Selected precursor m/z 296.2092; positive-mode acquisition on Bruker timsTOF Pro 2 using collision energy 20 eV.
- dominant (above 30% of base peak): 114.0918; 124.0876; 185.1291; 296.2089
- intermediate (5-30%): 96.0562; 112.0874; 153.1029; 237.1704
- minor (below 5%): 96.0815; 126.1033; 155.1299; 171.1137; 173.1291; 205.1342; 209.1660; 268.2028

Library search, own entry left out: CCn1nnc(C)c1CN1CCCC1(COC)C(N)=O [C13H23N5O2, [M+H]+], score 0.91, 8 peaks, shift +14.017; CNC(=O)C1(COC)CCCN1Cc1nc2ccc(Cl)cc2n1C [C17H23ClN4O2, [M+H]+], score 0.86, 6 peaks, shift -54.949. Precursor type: [M+H]+. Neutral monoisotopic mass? 295.2008. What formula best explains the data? C14H25N5O2. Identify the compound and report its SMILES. CCn1nnc(C)c1CN1CCCC1(COC)C(=O)NC.
